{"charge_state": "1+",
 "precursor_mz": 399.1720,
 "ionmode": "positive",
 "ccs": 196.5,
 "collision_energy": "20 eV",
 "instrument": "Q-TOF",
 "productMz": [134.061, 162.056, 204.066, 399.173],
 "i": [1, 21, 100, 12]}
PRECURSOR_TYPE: [M+H]+. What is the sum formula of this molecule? C22H23FN2O4. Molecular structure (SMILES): O=C1COc2ccccc2N1CCC(=O)N(c1cccc(F)c1)C1CCOCC1.
